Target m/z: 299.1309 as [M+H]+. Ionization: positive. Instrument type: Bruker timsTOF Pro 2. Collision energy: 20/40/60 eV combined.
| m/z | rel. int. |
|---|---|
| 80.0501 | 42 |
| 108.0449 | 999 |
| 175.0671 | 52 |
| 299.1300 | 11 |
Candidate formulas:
C18H19ClN2 (-0.2 ppm), C16H15FN4O (+2.1 ppm), C16H23FS2 (+3.7 ppm), C19H14N4 (+6.0 ppm), C11H18N6O2S (+8.1 ppm); 32 CHNOPSFCl formulas within 10 ppm
What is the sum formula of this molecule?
C16H15FN4O
Can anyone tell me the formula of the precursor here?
C16H16FN4O+
Identify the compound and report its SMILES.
N(Cc1ccn(-c2ccc(F)cc2)n1)C(=O)c1cc[nH]c1C
